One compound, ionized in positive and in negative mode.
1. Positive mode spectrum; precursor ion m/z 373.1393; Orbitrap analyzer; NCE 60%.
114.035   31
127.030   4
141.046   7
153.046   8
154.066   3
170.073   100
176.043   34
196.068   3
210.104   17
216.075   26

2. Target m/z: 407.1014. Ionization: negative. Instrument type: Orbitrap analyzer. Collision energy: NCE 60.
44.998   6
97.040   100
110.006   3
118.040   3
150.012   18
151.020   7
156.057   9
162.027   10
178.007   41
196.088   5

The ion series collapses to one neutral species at 372.1320 from 373.1393 as [M+H]+; 372.1320 from 407.1014 as [M+Cl]-.
Formula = C15H16F4N6O
Fragments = from the [M+Cl]- precursor, 156.057 C9H6N3-
Smiles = Cc1nc(N(C)CC2CN(c3cc(C(F)(F)F)ncn3)C2)[nH]c(=O)c1F
